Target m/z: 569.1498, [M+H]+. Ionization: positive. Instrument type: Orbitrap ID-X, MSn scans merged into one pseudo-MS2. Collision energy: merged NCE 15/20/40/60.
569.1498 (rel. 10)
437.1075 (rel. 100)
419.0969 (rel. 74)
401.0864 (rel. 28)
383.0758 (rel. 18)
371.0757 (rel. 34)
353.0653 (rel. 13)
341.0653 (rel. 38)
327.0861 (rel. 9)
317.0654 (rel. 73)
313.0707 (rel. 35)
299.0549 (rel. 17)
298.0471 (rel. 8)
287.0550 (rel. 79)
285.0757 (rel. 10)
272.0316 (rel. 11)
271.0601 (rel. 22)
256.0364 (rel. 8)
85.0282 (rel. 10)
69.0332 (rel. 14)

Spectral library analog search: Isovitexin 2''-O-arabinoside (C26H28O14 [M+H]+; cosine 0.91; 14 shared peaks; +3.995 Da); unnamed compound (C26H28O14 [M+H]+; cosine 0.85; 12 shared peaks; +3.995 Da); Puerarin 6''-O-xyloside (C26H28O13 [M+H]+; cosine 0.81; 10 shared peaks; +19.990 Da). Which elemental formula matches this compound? C25H28O15. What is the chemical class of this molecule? Organoheterocyclic compounds / Benzopyrans. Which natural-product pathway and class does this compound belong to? Shikimates and Phenylpropanoids / Xanthones / Plant xanthones. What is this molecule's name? Polygalaxanthone XI. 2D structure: COc1cc2c(=O)c3c(O)c(C4OC(CO)C(O)C(O)C4OC4OCC(O)(CO)C4O)c(O)cc3oc2cc1O.
